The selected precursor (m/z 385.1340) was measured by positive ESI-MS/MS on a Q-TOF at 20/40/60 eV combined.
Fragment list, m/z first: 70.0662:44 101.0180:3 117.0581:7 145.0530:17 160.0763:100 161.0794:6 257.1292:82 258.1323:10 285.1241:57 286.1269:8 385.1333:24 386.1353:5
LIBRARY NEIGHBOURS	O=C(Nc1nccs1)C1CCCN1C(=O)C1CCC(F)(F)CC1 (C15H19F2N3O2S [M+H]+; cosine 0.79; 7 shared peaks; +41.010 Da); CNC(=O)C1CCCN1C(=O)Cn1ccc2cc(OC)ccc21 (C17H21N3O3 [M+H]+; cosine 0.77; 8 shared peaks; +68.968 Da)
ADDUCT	[M+H]+
CANDIDATE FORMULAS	C19H20N4O3S (+2.9 ppm), C24H20N2OS (-7.6 ppm), C10H21ClF4N6O3 (-8.5 ppm), C18H25Cl2F3O (+8.5 ppm); 133 CHNOPSFCl formulas within 10 ppm
FORMULA	C19H20N4O3S
DIAGNOSTIC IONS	70.0662 = pyrrolinium (proline/pyrrolidine immonium)
GROUPS	amide; methoxy; benzene ring; indole; pyrrolidine; thiazole
SMILES	COc1ccc2[nH]cc(CC(=O)N3CCCC3C(=O)Nc3nccs3)c2c1
